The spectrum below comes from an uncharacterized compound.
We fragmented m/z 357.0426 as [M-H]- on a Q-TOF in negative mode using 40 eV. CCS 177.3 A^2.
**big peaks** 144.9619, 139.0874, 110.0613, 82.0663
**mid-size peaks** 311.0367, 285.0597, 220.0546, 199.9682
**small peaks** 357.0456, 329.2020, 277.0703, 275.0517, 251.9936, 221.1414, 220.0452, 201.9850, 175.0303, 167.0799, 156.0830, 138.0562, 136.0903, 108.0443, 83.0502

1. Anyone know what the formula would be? C15H16Cl2N2O4
2. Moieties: carboxylic acid; amide; benzene ring; piperidine; aryl chloride
3. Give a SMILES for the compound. CNC(=O)C1CCC(C(=O)O)N(C(=O)c2cccc(Cl)c2Cl)C1
